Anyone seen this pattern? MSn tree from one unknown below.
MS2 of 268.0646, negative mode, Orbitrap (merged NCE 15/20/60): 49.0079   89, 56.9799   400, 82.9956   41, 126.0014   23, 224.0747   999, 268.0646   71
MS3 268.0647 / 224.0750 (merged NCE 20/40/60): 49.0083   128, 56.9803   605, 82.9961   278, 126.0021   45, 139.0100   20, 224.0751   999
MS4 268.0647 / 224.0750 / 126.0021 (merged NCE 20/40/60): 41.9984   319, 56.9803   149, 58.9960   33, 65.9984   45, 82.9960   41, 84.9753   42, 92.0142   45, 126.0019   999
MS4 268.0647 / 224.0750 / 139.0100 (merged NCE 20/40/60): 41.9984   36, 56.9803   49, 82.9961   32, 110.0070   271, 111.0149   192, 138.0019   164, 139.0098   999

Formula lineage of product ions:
C12H14NO4S-, minus CO2 gives C11H14NO2S-, minus C6H10O gives C5H4NOS-
C12H14NO4S-, minus CO2 gives C11H14NO2S-, minus C5H9O gives C6H5NOS-
1. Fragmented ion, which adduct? [M-H]-
2. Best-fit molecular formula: C12H15NO4S
3. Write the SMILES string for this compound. O=C(O)c1ccc(C(=O)NCC2CCCOC2)s1
